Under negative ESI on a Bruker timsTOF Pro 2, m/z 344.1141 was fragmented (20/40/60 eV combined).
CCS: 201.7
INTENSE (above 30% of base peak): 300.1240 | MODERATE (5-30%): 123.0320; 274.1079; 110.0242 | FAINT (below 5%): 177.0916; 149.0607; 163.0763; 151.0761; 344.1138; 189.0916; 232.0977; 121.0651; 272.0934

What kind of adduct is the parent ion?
[M-H]-
What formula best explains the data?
C18H19NO6
Functional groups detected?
carboxylic acid, amide, benzene ring, furan
Chemical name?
5-{[2-(2,3-dihydro-1,4-benzodioxin-6-yl)-2-methylpropyl]carbamoyl}furan-2-carboxylic acid
Canonical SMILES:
CC(C)(CNC(=O)c1ccc(C(=O)O)o1)c1ccc2c(c1)OCCO2
